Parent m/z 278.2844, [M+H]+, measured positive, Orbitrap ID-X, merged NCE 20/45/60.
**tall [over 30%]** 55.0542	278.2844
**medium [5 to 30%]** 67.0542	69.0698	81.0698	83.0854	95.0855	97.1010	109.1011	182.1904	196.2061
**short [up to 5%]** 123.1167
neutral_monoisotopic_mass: 277.2770. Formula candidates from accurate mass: C19H35N (+0.6 ppm). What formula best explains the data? C19H35N. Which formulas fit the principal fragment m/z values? 95.0855 C7H11+; 83.0854 C6H11+; 81.0698 C6H9+; 67.0542 C5H7+; 55.0542 C4H7+. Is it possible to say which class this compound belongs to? Piperidines. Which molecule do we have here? Perhexiline. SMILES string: C1CCC(C(CC2CCCCN2)C2CCCCC2)CC1.
